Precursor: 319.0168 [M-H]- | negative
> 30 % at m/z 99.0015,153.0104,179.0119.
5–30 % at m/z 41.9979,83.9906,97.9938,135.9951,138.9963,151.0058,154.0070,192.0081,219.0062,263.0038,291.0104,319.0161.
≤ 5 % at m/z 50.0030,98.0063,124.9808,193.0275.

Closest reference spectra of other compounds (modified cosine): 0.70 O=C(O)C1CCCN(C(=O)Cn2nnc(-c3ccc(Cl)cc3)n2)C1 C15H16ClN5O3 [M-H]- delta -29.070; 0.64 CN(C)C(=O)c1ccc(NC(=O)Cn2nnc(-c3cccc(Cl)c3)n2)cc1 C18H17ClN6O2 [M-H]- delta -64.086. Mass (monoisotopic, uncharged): 320.0247. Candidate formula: C12H9ClN6OS. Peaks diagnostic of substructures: 41.9979 = cyanate. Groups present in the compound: amide; benzene ring; thiazole; aryl chloride. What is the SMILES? c1cc(-c2nnnn2CC(=O)Nc2nccs2)ccc1Cl. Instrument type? Orbitrap ID-X. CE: NCE 30.
